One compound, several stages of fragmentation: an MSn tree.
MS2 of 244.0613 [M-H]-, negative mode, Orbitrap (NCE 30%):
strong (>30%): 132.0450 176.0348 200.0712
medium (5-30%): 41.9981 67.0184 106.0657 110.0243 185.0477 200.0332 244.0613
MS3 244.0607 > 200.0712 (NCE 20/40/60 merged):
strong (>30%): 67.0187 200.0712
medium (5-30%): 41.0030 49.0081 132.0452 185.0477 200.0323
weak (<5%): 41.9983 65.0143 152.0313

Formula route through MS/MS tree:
C13H10NO4- -(CO2)-> C12H10NO2-
1. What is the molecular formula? C13H11NO4
2. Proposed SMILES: Cc1ccc(C(=O)O)cc1NC(=O)c1ccco1
